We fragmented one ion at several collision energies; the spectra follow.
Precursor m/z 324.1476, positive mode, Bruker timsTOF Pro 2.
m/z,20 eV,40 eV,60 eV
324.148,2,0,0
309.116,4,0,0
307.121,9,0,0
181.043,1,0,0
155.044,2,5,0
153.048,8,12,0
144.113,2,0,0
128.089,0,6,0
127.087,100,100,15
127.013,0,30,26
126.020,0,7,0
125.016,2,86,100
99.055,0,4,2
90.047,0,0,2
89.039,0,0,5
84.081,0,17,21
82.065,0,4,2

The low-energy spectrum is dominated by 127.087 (C6H11N2O+), the high-energy spectrum by 125.016 (C7H6Cl+).
- Adduct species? [M+H]+
- Which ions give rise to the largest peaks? 153.048 C9H10Cl+, 127.087 C6H11N2O+, 125.016 C7H6Cl+, 84.081 C5H10N+
- What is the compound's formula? C16H22ClN3O2
- Connectivity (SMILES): CC(Cc1ccccc1Cl)C(=O)NC1CCN(C(N)=O)CC1
